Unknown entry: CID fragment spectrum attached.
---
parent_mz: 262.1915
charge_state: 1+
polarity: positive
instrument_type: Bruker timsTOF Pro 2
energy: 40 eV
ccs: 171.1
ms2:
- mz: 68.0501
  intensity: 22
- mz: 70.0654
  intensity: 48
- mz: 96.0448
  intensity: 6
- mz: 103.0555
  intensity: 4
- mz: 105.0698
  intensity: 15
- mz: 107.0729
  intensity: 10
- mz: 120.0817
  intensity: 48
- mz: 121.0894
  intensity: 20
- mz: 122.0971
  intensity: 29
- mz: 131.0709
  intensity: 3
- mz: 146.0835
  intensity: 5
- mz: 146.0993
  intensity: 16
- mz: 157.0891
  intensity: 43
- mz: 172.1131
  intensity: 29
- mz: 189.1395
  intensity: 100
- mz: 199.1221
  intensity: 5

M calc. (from [M+H]+): 262.1915 - 1.0073 = 261.1842 Da
Accurate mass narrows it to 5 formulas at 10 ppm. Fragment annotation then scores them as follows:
C15H23N3O +0.4 ppm, 94%
C12H24FN3O2 -4.0 ppm, 23%
C13H28NO2P -5.9 ppm, 42%
C8H20FN9 +6.3 ppm, 79%
C14H28ClNO -6.6 ppm, 37%
C15H23N3O accounts for the largest share of fragment intensity and is selected (+0.4 ppm, RDBE 6).
Working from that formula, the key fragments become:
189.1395 C12H17N2+, loss of C3H7NO
157.0891 C11H11N+, loss of C4H13N2O
122.0971 C8H12N+, loss of C7H12N2O
120.0817 C8H10N+, loss of C7H14N2O
70.0654 C4H8N+, loss of C11H16N2O; pyrrolinium (proline/pyrrolidine immonium)
Fragments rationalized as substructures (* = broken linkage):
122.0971 *Cc1cc(C)cc(N*)c1
120.0817 *Cc1cc(C)cc(N*)c1
70.0654 *C1CCCN1
Our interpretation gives N-{3-[(dimethylamino)methyl]-5-methylphenyl}pyrrolidine-2-carboxamide (C15H23N3O): Cc1cc(CN(C)C)cc(NC(=O)C2CCCN2)c1
Caveat: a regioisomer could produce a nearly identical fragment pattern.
